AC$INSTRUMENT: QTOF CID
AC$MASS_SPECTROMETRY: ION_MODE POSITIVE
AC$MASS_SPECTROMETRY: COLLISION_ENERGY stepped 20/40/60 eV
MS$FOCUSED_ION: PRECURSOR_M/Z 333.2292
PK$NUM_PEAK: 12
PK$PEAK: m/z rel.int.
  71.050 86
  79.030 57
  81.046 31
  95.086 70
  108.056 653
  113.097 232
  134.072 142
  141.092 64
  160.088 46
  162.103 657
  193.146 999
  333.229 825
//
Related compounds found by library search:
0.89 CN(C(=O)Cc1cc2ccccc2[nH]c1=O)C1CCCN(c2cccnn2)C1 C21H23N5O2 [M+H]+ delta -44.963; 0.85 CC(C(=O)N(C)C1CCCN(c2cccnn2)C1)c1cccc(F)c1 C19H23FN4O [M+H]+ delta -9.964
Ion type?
[M+H]+
Monoisotopic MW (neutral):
332.2212
Which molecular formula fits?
C18H28N4O2
State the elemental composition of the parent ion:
C18H29N4O2+
Determine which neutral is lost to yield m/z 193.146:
C8H12O2
Inferred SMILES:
CCC1OCCCC1C(=O)N(C)C1CCN(c2cnccn2)CC1
